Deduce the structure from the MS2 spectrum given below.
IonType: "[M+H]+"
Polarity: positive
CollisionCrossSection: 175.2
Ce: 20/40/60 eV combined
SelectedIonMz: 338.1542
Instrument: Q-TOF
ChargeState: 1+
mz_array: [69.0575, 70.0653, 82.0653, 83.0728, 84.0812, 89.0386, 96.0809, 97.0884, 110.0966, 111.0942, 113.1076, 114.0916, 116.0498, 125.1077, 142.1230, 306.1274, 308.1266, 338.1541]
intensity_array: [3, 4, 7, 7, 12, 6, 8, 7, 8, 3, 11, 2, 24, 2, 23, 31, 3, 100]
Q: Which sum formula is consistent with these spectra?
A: C16H23N3O3S
Q: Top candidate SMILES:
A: COCCN1CCCC(NS(=O)(=O)Cc2cccc(C#N)c2)C1
